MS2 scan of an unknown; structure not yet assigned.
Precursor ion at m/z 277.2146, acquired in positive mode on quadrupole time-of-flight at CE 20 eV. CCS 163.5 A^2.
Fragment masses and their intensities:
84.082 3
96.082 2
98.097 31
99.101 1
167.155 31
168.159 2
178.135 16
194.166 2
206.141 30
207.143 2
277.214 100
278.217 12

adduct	[M+H]+
precursor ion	C14H25N6+
formula	C14H24N6
smiles	C1CC(N2CCCC2)CN(Cc2nnnn2C2CC2)C1
